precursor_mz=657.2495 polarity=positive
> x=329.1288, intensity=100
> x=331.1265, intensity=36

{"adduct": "[2M+H]+", "formula": "C16H17ClN6", "instrument": "Bruker timsTOF Pro 2", "collision_energy": "20 eV", "ccs": "245.4"}
